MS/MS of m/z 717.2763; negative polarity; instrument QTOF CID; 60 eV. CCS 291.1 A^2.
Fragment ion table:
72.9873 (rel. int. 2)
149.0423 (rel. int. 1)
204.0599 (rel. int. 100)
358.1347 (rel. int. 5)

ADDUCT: [2M-H]-
FORMULA: C17H21N5O2S
SMILES: Cc1cc(C)cc(-c2nnc(NC(=O)NC3CCC(=O)N(C)C3)s2)c1
